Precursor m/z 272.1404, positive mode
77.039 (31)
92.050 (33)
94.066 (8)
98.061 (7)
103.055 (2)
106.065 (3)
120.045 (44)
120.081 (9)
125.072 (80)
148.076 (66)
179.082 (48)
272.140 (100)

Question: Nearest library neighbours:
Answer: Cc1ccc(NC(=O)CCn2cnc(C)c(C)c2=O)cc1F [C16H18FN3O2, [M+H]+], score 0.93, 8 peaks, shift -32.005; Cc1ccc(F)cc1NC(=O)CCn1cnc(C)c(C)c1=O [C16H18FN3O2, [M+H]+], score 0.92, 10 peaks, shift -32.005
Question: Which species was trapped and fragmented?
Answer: [M+H]+
Question: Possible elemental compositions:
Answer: C14H22ClNO2 (-2.9 ppm), C15H17N3O2 (+3.9 ppm), C12H21ClF3N (+6.1 ppm); 19 CHNOPSFCl formulas within 10 ppm
Question: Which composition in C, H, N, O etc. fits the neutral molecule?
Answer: C15H17N3O2
Question: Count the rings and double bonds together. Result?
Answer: 9
Question: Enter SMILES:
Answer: Cc1ncn(CCC(=O)Nc2ccccc2)c(=O)c1C
Question: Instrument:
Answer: Bruker timsTOF Pro 2
Question: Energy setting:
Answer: 20/40/60 eV combined
Question: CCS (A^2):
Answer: 166.1
